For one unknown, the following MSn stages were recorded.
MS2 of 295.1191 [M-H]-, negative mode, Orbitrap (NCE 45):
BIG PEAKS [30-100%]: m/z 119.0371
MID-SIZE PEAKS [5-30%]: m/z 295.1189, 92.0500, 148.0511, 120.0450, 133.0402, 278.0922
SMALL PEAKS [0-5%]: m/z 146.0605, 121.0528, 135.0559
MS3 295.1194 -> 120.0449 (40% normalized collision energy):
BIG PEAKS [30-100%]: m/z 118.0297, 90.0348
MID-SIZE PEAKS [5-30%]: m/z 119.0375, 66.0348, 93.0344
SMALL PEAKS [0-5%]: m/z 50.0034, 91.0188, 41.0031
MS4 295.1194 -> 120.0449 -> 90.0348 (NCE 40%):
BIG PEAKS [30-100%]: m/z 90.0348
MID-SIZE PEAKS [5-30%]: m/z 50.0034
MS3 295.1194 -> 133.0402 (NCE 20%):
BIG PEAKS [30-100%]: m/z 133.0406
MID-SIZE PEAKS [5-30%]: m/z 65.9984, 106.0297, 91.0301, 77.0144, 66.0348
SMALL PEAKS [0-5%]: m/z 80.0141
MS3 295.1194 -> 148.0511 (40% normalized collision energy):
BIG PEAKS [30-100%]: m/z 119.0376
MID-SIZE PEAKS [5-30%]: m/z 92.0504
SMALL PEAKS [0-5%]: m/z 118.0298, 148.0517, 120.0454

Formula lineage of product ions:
C16H15N4O2- -(C9H9N3O)-> C7H6NO- -(CH2O)-> C6H4N-
C16H15N4O2- -(C9H10N2O)-> C7H5N2O-
C16H15N4O2- -(C9H9NO)-> C7H6N3O-
Formula	C16H16N4O2
Smiles	Cc1cc(N=Nc2ccc3c(c2)CCC(=O)N3)c(N)cc1O
